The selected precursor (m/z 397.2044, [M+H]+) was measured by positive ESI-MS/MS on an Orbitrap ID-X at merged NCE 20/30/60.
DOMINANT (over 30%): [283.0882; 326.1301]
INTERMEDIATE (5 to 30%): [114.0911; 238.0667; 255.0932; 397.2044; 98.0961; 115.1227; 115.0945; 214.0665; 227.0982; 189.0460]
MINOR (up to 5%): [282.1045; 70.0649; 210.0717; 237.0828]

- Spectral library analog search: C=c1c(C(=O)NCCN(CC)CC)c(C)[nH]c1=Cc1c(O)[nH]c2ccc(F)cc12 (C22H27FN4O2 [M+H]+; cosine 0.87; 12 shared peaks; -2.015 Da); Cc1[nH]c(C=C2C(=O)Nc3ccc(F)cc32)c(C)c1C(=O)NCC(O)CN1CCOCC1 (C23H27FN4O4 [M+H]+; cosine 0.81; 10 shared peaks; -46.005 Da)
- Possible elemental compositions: C19H26F2N4O3 (-0.4 ppm), C22H25FN4O2 (+2.4 ppm), C16H27F3N4O4 (-3.3 ppm); 38 CHNOPSFCl formulas within 5 ppm
- Formula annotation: C22H25FN4O2
- Elemental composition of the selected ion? C22H26FN4O2+
- Note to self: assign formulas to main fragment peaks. 326.1301 C18H17FN3O2+, 283.0882 C16H12FN2O2+, 238.0667 C15H9FNO+
- What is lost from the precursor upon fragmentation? C4H9N (pyrrolidine) to 326.1301
- Structure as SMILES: Cc1[nH]c(C=C2C(=O)Nc3ccc(F)cc32)c(C)c1C(=O)NCCN1CCCC1
- Name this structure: Toceranib
